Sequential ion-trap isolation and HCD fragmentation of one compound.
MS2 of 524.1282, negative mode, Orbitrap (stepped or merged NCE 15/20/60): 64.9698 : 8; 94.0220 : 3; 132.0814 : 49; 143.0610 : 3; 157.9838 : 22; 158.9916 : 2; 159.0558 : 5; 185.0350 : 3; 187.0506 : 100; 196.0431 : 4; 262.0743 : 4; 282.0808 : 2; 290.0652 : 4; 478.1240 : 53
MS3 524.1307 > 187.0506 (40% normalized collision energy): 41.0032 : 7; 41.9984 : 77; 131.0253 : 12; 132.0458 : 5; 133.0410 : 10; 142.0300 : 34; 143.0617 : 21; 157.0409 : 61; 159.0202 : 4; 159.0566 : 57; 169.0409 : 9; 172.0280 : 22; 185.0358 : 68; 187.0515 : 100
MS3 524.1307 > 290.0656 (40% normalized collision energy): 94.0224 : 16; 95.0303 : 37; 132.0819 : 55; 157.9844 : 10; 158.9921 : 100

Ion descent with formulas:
C26H23FN3O6S- -(C16H16FNO4S)-> C10H7N2O2-
C26H23FN3O6S- -(C11H10N2O4)-> C15H13FNO2S-
ADDUCT: [M+HCOO]-
FORMULA: C25H22FN3O4S
SMILES: CC1Cc2ccccc2N1S(=O)(=O)c1ccc(F)c(C(=O)Nc2ccc3c(c2)CCC(=O)N3)c1
